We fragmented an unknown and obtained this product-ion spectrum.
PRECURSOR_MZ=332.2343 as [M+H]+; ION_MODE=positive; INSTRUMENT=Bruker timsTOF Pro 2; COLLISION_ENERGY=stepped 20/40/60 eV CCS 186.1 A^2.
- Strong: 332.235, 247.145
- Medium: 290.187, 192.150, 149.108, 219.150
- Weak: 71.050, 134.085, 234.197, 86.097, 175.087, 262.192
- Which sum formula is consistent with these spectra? C19H29N3O2
- Any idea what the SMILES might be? C(C)(C)N1CCN(c2cc(C)cc(NC(=O)C3CCCO3)c2)CC1
